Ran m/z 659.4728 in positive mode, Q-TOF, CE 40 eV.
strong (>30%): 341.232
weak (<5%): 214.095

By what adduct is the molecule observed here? [2M+Na]+
State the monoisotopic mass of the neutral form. 318.2420
Proposed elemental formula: C18H30N4O
Product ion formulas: 341.232 C18H30N4NaO+; 214.095 C10H13N3NaO+
Functional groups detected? urea, pyrazole
Deduced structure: CC(C)N(CC1CCC1)C(=O)NCc1ccn(C2CCCC2)n1
